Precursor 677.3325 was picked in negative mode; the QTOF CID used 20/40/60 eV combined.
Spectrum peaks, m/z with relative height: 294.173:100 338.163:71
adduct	[2M-H]-
formula	C18H21N5O2
fragments	338.163 C18H20N5O2-; 294.173 C17H20N5-
rdbe	11
groups	carboxylic acid; pyridine; pyrazole
smiles	CCCn1nccc1C=Cc1cc(C(=O)O)c2cnn(C(C)C)c2n1
name	1-(propan-2-yl)-6-[2-(1-propyl-1H-pyrazol-5-yl)ethenyl]-1H-pyrazolo[3,4-b]pyridine-4-carboxylic acid
